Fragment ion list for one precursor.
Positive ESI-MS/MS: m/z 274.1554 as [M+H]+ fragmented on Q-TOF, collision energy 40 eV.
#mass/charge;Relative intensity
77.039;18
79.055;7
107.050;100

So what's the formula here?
C15H19N3O2
Canonical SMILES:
Oc1cccc(CNc2nnc(C3CCCCC3)o2)c1
